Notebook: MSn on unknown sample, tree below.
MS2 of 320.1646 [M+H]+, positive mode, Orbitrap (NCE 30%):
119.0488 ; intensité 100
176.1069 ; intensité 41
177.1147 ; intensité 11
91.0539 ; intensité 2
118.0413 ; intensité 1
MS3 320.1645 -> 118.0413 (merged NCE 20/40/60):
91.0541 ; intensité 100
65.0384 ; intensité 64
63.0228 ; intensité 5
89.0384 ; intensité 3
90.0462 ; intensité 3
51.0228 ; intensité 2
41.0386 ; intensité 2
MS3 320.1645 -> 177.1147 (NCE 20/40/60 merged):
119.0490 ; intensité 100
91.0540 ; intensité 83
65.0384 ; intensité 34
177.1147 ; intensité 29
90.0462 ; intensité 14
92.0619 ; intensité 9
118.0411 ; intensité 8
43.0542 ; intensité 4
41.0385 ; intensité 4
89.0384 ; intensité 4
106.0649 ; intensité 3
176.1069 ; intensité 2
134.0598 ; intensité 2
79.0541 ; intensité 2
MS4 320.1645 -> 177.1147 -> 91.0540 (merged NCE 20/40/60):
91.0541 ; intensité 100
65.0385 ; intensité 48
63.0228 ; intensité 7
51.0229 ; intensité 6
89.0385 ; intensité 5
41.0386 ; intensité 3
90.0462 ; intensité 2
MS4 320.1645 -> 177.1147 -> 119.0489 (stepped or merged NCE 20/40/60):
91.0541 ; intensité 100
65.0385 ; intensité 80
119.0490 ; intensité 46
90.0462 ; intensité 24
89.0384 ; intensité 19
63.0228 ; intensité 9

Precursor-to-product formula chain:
C21H22NO2+ -(C13H16NO)-> C8H6O+
C21H22NO2+ -(C10H7O)-> C11H15NO+ -(C4H8NO)-> C7H7+
C21H22NO2+ -(C10H7O)-> C11H15NO+ -(C3H8N)-> C8H7O+
1. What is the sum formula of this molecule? C21H21NO2
2. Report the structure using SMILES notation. CCCNC(=O)c1cccc(COc2ccc3ccccc3c2)c1
